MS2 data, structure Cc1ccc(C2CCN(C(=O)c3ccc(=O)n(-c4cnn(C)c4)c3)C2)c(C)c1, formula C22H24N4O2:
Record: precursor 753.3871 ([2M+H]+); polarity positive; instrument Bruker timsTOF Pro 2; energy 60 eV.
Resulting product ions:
202.061 : 18
204.077 : 5
377.198 : 100
Ion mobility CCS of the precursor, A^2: 274.5
